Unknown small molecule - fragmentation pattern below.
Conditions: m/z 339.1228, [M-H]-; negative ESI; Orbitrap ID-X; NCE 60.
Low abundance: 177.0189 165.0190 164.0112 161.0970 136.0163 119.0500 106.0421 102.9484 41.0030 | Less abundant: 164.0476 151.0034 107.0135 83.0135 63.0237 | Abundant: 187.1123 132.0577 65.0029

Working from [M-H]-: M = 339.1228 + 1.0073 = 340.1301 Da.
Considering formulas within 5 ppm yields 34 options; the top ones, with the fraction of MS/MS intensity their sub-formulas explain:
C14H21N4O4P +0.1 ppm, 100%
C13H17FN6O4 +1.6 ppm, 100%
C18H22F2O2S -2.3 ppm, 100%
C20H20O5 -2.9 ppm, 100%
Candidate C20H20O5 preferred (-2.9 ppm, RDBE 11); candidates such as C14H21N4O4P achieve the same coverage only with more heteroatom kinds.
Product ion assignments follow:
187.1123 C13H15O-, loss of C7H4O4
164.0476 C9H8O3-, loss of C11H11O2
151.0034 C7H3O4-, loss of C13H16O
132.0577 C9H8O-, loss of C11H11O4
107.0135 C6H3O2-, loss of C14H16O3
106.0421 C7H6O-, loss of C13H13O4
63.0237 C5H3-, loss of C15H16O5
The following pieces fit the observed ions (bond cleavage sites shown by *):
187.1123 *CC(*)c1ccc(O)c(CC=C(C)C)c1
151.0034 *Oc1cc(O)cc(O)c1C(*)=O
107.0135 *c1cc(O)cc(O)c1*
106.0421 *Cc1cc(*)ccc1O
The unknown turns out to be Licoflavanone; its formula is C20H20O5 and its SMILES is CC(C)=CCc1cc(C2CC(=O)c3c(O)cc(O)cc3O2)ccc1O.
Which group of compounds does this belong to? Phenylpropanoids and polyketides > Flavonoids > Flavans
Taxa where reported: Glycyrrhiza glabra, Glycyrrhiza uralensis, Glycyrrhiza inflata
